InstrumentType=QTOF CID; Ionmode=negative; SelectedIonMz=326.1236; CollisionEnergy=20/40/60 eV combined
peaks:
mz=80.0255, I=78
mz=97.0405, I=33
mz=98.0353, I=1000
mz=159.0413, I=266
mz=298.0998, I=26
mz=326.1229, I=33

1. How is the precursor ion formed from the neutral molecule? [M-H]-
2. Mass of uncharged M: 327.1307
3. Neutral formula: C14H16F3N5O
4. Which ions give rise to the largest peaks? 159.0413 C8H6F3-
5. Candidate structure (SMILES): CC(C)(Cc1ccc(C(F)(F)F)cc1)NC(=O)Cn1cnnn1
6. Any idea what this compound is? N-{2-methyl-1-[4-(trifluoromethyl)phenyl]propan-2-yl}-2-(1H-1,2,3,4-tetrazol-1-yl)acetamide
